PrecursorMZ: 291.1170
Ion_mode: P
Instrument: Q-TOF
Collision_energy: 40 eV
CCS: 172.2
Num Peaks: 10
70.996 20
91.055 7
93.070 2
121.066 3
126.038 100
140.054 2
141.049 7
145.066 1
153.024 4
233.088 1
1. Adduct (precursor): [M+H]+
2. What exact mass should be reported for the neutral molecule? 290.1089
3. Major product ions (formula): 153.024 C7H7NOS+; 141.049 C6H9N2S+; 126.038 C6H8NS+; 121.066 C8H9O+; 91.055 C7H7+
4. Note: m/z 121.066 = C8H9O+
5. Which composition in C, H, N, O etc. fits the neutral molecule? C15H18N2O2S
6. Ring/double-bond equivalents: 8
7. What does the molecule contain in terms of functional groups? amide, benzene ring, thiazole
8. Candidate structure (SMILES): CCc1nc(CNC(=O)COc2ccc(C)cc2)cs1
9. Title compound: N-[(2-ethyl-1,3-thiazol-4-yl)methyl]-2-(4-methylphenoxy)acetamide
